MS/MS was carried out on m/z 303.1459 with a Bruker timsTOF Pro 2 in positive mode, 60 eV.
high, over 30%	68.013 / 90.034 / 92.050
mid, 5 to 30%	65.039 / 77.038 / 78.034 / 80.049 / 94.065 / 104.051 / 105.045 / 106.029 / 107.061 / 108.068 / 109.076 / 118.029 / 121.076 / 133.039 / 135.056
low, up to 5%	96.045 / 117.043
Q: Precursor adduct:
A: [M+H]+
Q: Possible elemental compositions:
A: C10H21F3N4OS (-0.6 ppm), C7H20ClFN8O2 (+1.5 ppm), C15H18N4O3 (+2.4 ppm), C15H26O2S2 (+4.0 ppm), C11H22F3N2O2P (+5.0 ppm); 32 CHNOPSFCl formulas within 10 ppm
Q: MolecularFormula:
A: C15H18N4O3
Q: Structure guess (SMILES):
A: N(C(=O)c1cc(C(C)C)no1)c1cccc(NC(=O)NC)c1
